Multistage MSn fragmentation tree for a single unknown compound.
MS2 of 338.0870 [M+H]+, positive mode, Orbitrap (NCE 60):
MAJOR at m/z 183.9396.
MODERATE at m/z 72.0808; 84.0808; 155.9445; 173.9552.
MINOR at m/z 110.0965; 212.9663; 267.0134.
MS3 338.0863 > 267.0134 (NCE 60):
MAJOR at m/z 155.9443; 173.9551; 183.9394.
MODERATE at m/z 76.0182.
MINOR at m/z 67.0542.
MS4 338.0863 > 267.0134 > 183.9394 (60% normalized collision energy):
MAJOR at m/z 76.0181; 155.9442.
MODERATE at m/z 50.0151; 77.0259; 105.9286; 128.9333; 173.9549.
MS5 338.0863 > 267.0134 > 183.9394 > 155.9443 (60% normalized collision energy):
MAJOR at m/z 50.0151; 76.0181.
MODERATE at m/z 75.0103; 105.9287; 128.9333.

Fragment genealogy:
C15H21BrN3O+ -(C4H9N)-> C11H12BrN2O+ -(C5H9N)-> C6H3BrNO+ -(CO)-> C5H3BrN+
{"formula": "C15H20BrN3O", "class": "Pyridines and derivatives / Pyridinecarboxylic acids and derivatives", "smiles": "O=C(c1cncc(Br)c1)N1CCC(N2CCCC2)CC1"}
